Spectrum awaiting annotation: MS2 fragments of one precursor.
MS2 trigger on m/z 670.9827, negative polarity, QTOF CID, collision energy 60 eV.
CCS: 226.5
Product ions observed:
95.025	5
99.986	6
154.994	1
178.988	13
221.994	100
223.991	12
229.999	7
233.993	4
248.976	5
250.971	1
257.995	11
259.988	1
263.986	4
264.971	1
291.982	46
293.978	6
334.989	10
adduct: [2M-H]-
neutral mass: 335.9947
fragments: 221.994 C8H4ClF3NO-; 99.986 C3H2NOS-
formula: C12H8ClF3N2O2S
rdbe: 8
groups: amide; benzene ring; thiazole; trifluoromethyl; aryl chloride
smiles: O=C(NCc1csc(=O)[nH]1)c1ccc(Cl)cc1C(F)(F)F
